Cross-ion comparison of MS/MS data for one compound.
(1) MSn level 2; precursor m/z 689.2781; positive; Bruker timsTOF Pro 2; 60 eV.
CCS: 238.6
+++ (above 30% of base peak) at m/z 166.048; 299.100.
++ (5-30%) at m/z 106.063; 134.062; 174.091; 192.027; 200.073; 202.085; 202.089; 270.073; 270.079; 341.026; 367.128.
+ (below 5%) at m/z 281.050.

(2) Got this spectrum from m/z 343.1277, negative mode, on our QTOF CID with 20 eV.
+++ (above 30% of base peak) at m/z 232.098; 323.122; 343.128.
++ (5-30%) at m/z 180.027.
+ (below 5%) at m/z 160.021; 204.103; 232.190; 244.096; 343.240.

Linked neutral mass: 344.1354 from 689.2781 as [2M+H]+, 344.1350 from 343.1277 as [M-H]-
formula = C16H19F3N2O3
fragments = from the [M-H]- precursor, 323.122 C16H17F2N2O3-; 232.098 C13H14NO3-; 204.103 C12H14NO2-; 180.027 C6H5F3NO2-; 160.021 C6H4F2NO2-
smiles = CCOCc1cccc(NC(=O)C2CC(=O)N(CC(F)(F)F)C2)c1
